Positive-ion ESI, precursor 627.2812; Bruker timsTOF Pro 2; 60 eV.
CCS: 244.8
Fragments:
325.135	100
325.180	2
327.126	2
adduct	[2M+Na]+
formula	C17H22N2OS
precursor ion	C34H44N4NaO2S2+
rdbe	8
